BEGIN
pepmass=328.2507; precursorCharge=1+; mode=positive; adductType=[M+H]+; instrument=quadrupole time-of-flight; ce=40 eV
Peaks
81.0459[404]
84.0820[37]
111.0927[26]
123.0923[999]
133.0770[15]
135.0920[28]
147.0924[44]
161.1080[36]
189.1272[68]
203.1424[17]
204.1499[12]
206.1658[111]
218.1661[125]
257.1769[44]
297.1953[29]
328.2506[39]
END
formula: C19H29N5
smiles: CCCn1cc(CNc2cccc(N3CCN(CC)CC3)c2)cn1
